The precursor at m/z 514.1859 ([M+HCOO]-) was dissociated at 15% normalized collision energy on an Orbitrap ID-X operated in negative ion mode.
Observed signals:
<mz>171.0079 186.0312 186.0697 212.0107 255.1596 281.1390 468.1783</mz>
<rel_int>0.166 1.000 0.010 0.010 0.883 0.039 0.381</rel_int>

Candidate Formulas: C24H28ClN5O3 (-0.8 ppm), C24H31Cl2F2N3 (+3.0 ppm), C22H33ClN3O4P (-4.3 ppm); 112 CHNOPSFCl formulas within 5 ppm
Formula: C24H28ClN5O3
Smiles: COc1cc(OC)c(NC(=O)Nc2ccc3nc(N4CCN(C)CC4)cc(C)c3c2)cc1Cl
